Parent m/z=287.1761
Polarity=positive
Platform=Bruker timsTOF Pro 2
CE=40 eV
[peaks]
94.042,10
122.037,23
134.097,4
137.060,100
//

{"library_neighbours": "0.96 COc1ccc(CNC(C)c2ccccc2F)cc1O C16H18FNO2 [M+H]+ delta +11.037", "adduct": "[M+H]+", "formula": "C17H22N2O2", "fragments": "137.060 C8H9O2+; 122.037 C7H6O2+; 94.042 C6H6O+", "rdbe": "8", "name": "5-[({[3-(dimethylamino)phenyl]methyl}amino)methyl]-2-methoxyphenol", "smiles": "COc1ccc(CNCc2cccc(N(C)C)c2)cc1O"}
